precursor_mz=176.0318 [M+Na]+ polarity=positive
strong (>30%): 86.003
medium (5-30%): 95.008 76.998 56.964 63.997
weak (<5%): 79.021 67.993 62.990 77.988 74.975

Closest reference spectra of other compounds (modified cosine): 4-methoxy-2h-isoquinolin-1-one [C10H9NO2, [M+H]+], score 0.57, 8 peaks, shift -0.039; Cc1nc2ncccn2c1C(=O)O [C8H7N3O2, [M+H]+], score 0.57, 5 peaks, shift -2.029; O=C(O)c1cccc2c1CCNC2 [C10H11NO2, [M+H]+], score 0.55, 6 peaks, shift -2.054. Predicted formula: C7H7NO3. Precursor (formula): C7H7NNaO3+. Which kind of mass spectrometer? Orbitrap ID-X. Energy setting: NCE 60%.
